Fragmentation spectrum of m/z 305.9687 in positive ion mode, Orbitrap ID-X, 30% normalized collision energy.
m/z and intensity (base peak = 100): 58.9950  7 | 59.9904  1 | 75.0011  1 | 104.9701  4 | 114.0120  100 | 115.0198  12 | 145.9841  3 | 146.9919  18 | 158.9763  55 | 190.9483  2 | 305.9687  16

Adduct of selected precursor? [M+H]+
Formula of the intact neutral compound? C10H9Cl2N3S2
Fragmentation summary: 158.9763 C7H5Cl2+; 146.9919 C3H5N3S2+; 115.0198 C3H5N3S+; 114.0120 C3H4N3S+; 58.9950 C2H3S+
Which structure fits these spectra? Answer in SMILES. Nc1nnc(CSCc2ccc(Cl)cc2Cl)s1
